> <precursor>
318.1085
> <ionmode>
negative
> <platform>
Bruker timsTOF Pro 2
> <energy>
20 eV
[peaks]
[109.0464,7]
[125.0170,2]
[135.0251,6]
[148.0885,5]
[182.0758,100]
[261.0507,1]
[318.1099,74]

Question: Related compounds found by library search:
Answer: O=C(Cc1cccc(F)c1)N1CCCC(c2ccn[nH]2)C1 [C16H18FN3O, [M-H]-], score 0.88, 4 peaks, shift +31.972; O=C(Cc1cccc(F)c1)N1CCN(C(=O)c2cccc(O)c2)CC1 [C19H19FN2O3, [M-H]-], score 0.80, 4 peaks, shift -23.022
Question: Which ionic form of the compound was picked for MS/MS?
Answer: [M-H]-
Question: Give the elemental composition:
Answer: C16H18FN3OS
Question: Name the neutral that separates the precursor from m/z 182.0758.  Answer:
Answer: C8H5FO
Question: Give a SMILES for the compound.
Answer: CCN1CCc2nc(NC(=O)Cc3cccc(F)c3)sc2C1
Question: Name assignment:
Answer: N-{5-ethyl-4H,5H,6H,7H-[1,3]thiazolo[5,4-c]pyridin-2-yl}-2-(3-fluorophenyl)acetamide
